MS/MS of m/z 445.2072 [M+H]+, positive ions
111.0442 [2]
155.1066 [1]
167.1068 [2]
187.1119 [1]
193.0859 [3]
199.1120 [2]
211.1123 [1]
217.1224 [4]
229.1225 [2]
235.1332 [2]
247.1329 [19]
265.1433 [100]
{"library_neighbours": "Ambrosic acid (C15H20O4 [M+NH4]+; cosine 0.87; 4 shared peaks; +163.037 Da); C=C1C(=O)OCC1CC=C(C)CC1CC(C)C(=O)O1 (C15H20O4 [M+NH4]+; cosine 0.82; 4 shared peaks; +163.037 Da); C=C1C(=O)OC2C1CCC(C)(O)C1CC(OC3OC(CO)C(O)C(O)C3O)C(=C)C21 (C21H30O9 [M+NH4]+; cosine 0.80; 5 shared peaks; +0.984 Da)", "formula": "C21H32O10", "class": "Lipids and lipid-like molecules > Prenol lipids > Sesquiterpenoids", "np_class": "Terpenoids; Apocarotenoids", "groups": "carboxylic acid, alcohol, glycoside", "smiles": "CC(C=CC1(O)C2(C)COC1(C)CC(OC1OC(CO)C(O)C(O)C1O)C2)=CC(=O)O", "reported_from": "Juniperus phoenicea", "instrument": "Orbitrap ID-X", "collision_energy": "NCE 20"}
